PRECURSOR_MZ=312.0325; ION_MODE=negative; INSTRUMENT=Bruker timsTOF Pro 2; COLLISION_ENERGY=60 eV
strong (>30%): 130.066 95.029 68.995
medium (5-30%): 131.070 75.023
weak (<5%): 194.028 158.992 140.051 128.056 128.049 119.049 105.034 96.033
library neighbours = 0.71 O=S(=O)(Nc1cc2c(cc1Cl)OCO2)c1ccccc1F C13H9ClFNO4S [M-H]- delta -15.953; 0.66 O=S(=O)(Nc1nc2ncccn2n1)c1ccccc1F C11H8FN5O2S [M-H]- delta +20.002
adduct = [M-H]-
formula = C11H11F4NO3S
fragments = 95.029 C6H4F-, 75.023 C6H3-, 68.995 CF3-
smiles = O=S(=O)(NC1(C(F)(F)F)CCOC1)c1ccccc1F
name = 2-fluoro-N-[3-(trifluoromethyl)oxolan-3-yl]benzene-1-sulfonamide
